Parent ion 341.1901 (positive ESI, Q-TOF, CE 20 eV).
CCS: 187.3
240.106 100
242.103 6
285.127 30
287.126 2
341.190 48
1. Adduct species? [M+H]+
2. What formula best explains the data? C17H28N2O3S
3. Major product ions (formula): 285.127 C13H21N2O3S+; 240.106 C12H18NO2S+
4. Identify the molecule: N-tert-butyl-2-{[2-(2,5-dimethylbenzenesulfonyl)ethyl](methyl)amino}acetamide
5. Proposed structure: Cc1ccc(C)c(S(=O)(=O)CCN(C)CC(=O)NC(C)(C)C)c1
